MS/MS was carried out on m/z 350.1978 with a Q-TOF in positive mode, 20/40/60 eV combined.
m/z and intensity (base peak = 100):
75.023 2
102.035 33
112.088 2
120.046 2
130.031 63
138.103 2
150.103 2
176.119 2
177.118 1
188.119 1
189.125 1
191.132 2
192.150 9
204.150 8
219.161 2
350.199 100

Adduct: [M+H]+
Formula: C20H23N5O
Name: 4-[(3R,4R)-3-cyclopropyl-4-[3-(propan-2-yl)-1H-1,2,4-triazol-5-yl]pyrrolidine-1-carbonyl]benzonitrile
Smiles: CC(C)c1n[nH]c(C2CN(C(=O)c3ccc(C#N)cc3)CC2C2CC2)n1
